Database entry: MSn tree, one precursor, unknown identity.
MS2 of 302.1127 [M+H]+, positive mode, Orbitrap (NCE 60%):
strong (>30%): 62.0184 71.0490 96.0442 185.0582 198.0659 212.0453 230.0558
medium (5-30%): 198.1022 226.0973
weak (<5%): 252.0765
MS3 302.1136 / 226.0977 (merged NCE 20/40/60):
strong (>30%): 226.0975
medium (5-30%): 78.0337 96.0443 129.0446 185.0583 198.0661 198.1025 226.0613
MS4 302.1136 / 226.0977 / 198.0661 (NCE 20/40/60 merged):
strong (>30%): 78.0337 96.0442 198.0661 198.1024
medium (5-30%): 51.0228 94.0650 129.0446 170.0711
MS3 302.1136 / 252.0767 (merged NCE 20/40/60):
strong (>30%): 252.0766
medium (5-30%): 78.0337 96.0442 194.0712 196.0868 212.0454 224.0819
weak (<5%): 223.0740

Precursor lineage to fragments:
C15H16N3O4+, minus C2H4O3 gives C13H12N3O+, minus C2H4 gives C11H8N3O+
C15H16N3O4+, minus CH6O2 gives C14H10N3O2+
formula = C15H15N3O4
smiles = c1cccn2c(=O)c3cc(C(=O)O)n(CCCOC)c3nc12
